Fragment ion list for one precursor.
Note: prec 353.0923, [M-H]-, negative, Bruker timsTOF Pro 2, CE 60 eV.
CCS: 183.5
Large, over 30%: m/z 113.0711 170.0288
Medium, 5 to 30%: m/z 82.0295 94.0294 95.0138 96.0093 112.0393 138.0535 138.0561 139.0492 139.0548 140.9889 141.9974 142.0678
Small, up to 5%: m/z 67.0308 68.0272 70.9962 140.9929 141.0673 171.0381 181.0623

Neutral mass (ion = [M-H]-): 353.0923 + 1.0073 = 354.0996 Da.
Of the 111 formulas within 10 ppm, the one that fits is C14H18N4O5S (-0.6 ppm, RDBE 8).
Fragment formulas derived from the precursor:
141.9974 C5H4NO2S-, loss of C9H13N3O3
138.0561 C7H8NO2-, loss of C7H9N3O3S
113.0711 C5H9N2O-, loss of C9H8N2O4S
112.0393 C5H6NO2-, loss of C9H11N3O3S
96.0093 C4H2NO2-, loss of C10H15N3O3S
95.0138 C5H3O2-, loss of C9H14N4O3S
94.0294 C5H4NO-, loss of C9H13N3O4S
Substructure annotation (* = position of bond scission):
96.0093 *C1CC(=O)NC1=O
The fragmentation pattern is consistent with CCN(C(=O)CSCC(=O)Nc1cc(C)on1)C1CC(=O)NC1=O, formula C14H18N4O5S.
